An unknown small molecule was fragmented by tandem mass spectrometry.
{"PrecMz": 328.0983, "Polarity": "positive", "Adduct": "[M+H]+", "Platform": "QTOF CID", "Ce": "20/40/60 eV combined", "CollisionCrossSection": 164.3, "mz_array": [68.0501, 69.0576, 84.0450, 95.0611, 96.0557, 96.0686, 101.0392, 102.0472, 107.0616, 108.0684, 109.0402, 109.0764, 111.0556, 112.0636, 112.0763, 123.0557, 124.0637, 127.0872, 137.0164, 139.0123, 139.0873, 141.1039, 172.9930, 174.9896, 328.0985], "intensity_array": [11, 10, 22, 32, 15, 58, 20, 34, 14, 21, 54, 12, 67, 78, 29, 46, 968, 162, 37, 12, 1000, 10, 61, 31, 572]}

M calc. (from [M+H]+): 328.0983 - 1.0073 = 327.0910 Da
Mass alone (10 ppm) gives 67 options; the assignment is C15H19Cl2N3O, error +1.5 ppm, RDBE 7.
Fragment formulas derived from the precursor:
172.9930 C8H7Cl2+, loss of C7H13N3O
139.0873 C7H11N2O+, loss of C8H9Cl2N
127.0872 C6H11N2O+, loss of C9H9Cl2N
112.0636 C5H8N2O+, loss of C10H12Cl2N
111.0556 C5H7N2O+, loss of C10H13Cl2N
109.0402 C5H5N2O+, loss of C10H15Cl2N
96.0686 C5H8N2+, loss of C10H12Cl2NO
Substructures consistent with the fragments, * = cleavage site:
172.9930 *C(C)c1ccc(Cl)c(Cl)c1
139.0873 *Cc1c(C)nn(C)c1OC
127.0872 *c1c(C)nn(C)c1OC
96.0686 *c1c(C)nn(C)c1*
The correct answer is [1-(3,4-dichlorophenyl)ethyl][(5-methoxy-1,3-dimethyl-1H-pyrazol-4-yl)methyl]amine, C15H19Cl2N3O, SMILES COc1c(CNC(C)c2ccc(Cl)c(Cl)c2)c(C)nn1C.
